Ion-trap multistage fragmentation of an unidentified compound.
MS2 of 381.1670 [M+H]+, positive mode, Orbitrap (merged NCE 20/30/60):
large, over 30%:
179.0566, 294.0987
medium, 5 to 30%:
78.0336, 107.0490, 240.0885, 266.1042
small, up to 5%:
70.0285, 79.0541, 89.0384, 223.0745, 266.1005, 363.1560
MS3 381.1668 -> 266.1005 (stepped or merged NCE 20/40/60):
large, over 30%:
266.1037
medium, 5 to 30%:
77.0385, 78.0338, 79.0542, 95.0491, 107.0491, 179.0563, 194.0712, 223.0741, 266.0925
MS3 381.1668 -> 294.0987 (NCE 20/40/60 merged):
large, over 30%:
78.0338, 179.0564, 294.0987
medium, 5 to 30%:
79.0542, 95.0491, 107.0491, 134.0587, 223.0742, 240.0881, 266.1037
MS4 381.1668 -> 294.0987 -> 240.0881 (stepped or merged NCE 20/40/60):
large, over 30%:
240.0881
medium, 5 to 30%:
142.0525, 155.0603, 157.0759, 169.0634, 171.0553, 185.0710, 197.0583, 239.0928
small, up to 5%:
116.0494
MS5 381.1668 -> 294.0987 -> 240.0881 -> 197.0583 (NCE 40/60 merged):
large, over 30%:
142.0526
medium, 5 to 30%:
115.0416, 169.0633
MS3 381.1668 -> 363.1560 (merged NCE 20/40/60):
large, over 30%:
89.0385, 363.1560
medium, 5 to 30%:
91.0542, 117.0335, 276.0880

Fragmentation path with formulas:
C19H21N6O3+ -(C4H9NO)-> C15H12N5O2+
C19H21N6O3+ -(H2O)-> C19H19N6O2+
Formula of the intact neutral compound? C19H20N6O3
SMILES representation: Cc1ccc(NC(=O)c2ccnc3c2nnn3C)cc1C(=O)N1CCOCC1
